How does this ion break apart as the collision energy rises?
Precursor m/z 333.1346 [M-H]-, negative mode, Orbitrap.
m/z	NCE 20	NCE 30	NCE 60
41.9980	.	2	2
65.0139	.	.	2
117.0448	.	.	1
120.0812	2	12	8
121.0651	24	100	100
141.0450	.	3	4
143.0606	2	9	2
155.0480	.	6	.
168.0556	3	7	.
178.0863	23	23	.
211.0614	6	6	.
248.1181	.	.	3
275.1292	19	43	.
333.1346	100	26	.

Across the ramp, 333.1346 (C19H17N4O2-) is the base peak at the low end and 121.0651 (C8H9O-) at the high end.
Formula: C19H18N4O2
Smiles: Cc1cc(C)cc(OCC(=O)NN=Cc2cnc3ccccc3n2)c1
Name: 2-(3,5-dimethylphenoxy)-N'-(2-quinoxalinylmethylene)acetohydrazide
